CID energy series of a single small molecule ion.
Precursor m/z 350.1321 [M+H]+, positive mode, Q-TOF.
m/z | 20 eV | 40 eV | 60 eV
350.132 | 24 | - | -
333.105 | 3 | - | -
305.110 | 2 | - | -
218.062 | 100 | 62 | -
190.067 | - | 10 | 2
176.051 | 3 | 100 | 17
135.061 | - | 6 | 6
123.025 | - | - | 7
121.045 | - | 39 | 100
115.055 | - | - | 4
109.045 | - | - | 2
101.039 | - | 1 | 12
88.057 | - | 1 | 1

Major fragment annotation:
218.062 C12H9FNO2+, 176.051 C10H7FNO+, 101.039 C5H6FO+
Write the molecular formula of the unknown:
C17H17F2N3O3
Which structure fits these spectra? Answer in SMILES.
N1(C(=O)CCc2ncc(-c3ccccc3F)o2)CC(F)CC1C(N)=O
What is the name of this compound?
(2S,4R)-4-fluoro-1-{3-[5-(2-fluorophenyl)-1,3-oxazol-2-yl]propanoyl}pyrrolidine-2-carboxamide
